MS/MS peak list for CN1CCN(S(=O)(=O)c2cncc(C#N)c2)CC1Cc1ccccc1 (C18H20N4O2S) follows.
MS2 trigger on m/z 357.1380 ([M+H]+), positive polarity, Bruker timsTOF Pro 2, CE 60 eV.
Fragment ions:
70.066 30 C4H8N+
82.053 2 C4H6N2+
83.061 8 C4H7N2+
84.069 15 C4H8N2+
91.055 22 C7H7+
96.069 2 C5H8N2+
97.077 21 C5H9N2+
99.092 100 C5H11N2+
103.030 10 C6H3N2+
115.054 23 C9H7+
117.070 26 C9H9+
132.081 10 C9H10N+
144.081 4 C10H10N+
146.097 10 C10H12N+
